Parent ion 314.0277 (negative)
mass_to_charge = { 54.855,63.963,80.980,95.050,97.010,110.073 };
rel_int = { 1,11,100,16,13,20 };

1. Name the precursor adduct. [M-H]-
2. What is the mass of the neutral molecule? 315.0347
3. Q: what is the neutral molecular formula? C11H13N3O4S2
4. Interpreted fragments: 110.073 C5H8N3-; 97.010 C5H5S-; 80.980 C4HS-
5. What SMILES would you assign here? Cc1cc(S(=O)(=O)N(C)c2ccn(C)n2)sc1C(=O)O
6. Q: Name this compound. 3-methyl-5-[methyl(1-methyl-1H-pyrazol-3-yl)sulfamoyl]thiophene-2-carboxylic acid
7. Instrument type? Bruker timsTOF Pro 2
8. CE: 60 eV
9. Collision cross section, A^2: 178.4
